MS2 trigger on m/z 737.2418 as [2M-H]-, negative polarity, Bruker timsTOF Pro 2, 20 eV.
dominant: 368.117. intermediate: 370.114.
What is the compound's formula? C20H20ClN3O2.
